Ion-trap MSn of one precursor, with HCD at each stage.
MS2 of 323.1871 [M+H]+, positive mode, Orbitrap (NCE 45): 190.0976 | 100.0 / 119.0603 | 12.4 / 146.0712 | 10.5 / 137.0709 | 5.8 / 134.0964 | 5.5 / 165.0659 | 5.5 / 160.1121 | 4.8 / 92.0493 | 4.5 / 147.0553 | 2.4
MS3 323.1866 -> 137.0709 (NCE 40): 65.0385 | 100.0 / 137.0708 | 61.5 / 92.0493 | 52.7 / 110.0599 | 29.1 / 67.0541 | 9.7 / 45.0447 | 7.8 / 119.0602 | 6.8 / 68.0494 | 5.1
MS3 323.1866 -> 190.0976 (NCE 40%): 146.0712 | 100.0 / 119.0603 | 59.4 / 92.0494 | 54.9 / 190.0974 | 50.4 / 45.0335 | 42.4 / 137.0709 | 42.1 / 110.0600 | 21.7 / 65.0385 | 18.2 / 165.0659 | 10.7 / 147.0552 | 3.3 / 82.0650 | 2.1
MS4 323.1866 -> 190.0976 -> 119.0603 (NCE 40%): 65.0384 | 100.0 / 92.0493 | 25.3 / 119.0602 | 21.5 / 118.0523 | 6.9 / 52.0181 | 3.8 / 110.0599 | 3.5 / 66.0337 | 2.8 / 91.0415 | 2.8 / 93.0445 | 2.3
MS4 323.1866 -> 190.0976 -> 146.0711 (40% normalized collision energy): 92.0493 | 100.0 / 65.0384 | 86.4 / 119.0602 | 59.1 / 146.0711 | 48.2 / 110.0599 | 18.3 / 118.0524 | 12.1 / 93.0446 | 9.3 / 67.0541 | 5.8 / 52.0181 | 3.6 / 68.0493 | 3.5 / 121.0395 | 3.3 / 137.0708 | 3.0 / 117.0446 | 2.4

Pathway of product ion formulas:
C19H23N4O+ -(C9H11N)-> C10H12N3O+ -(C3H5NO)-> C7H7N2+
C19H23N4O+ -(C9H11N)-> C10H12N3O+ -(C2H4O)-> C8H8N3+
1. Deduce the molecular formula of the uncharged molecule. C19H22N4O
2. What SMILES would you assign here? c1nc(C(=O)NCCN2CCc3ccccc3C2)cc(C2CC2)n1
